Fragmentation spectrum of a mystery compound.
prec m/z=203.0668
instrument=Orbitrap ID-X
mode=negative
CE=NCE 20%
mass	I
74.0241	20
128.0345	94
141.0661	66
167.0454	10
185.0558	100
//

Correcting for [M-H]-, the parent compound comes out at 203.0668 + 1.0073 = 204.0741 Da.
Note: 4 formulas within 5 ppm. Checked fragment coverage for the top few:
C10H17ClS +0.6 ppm, 0%
C7H12N2O5 -2.7 ppm, 96%
C8H13FN2OS +4.0 ppm, 0%
C13H10F2 -4.8 ppm, 0%
In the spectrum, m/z 185.0558 is attributed to C7H9N2O4- from C7H12N2O5, which C13H10F2 cannot reproduce.
Preferred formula C7H12N2O5 -- -2.7 ppm, RDBE 3, strongest fragment support.
Subformula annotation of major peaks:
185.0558 C7H9N2O4-, loss of water (H2O)
167.0454 C7H7N2O3-, loss of two waters (H4O2)
141.0661 C6H9N2O2-, loss of CH2O3
128.0345 C5H6NO3-, loss of glycine (C2H5NO2)
74.0241 C2H4NO2-, loss of pyroglutamic acid (C5H7NO3); glycinate
Candidate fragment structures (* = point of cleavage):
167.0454 *C(=O)CNC(=O)CCC(N)C(*)=O
Pathway/superclass/class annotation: Amino acids and Peptides; Small peptides; Dipeptides
Identification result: gamma-Glu-Gly (C7H12N2O5) with SMILES NC(CCC(=O)NCC(=O)O)C(=O)O.
Alternative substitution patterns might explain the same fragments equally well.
